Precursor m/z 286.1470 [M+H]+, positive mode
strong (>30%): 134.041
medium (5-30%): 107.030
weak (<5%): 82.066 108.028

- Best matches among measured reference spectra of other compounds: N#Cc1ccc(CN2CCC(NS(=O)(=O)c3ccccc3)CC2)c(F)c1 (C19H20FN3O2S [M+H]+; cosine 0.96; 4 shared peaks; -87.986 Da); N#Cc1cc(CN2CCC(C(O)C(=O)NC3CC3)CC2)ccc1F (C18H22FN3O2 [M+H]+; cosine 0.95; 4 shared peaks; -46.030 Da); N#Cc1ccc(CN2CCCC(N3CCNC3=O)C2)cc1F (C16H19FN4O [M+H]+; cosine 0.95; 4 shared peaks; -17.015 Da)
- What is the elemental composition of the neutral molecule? C15H16FN5
- Detected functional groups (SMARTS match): tertiary amine, nitrile, benzene ring, piperidine, aryl fluoride
- Molecular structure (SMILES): N#Cc1ccc(F)cc1CN1CCCCC1c1nc[nH]n1
- Instrument: Bruker timsTOF Pro 2
- CE: 60 eV
- CCS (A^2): 160.5
